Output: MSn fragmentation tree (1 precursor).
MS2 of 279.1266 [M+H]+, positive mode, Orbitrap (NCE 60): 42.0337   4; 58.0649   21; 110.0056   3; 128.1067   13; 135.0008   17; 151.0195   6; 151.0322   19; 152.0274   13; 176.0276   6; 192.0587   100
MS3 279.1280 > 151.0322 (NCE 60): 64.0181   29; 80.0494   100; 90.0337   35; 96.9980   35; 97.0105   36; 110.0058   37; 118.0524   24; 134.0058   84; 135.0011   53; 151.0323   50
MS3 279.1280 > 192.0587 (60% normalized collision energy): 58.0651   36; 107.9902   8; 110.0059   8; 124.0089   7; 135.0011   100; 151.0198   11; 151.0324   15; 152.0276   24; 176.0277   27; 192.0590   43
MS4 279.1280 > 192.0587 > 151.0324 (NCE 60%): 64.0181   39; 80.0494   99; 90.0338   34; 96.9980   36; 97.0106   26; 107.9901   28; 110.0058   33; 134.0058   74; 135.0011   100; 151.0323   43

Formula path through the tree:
C13H19N4OS+ -(C4H9NO)-> C9H10N3S+ -(C2H3N)-> C7H7N2S+
Suggest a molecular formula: C13H18N4OS
Report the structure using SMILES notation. CC(CN1CCOCC1)Nc1ncnc2sccc12
